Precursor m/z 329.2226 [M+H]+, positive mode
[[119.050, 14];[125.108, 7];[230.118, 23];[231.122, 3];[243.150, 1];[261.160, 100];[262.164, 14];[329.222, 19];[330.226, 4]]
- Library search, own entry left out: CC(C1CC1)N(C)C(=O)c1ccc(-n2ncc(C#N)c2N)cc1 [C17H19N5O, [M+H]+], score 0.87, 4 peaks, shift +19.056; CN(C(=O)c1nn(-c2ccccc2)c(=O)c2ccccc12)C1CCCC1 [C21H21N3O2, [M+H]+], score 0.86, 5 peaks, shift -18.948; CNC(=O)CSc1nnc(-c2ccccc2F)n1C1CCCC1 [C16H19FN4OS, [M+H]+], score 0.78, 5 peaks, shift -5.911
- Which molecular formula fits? C20H28N2O2
- formula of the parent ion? C20H29N2O2+
- Which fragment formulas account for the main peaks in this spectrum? 261.160 C15H21N2O2+, 230.118 C14H16NO2+, 125.108 C7H13N2+, 119.050 C8H7O+
- Proper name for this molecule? N-(1-cyclopropylethyl)-N-methyl-1-(4-methylbenzoyl)piperidine-3-carboxamide
- Structure, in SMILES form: c1cc(C(=O)N2CCCC(C(=O)N(C)C(C)C3CC3)C2)ccc1C
- Instrument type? Bruker timsTOF Pro 2
- Collision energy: 20 eV
- CCS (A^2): 183.6
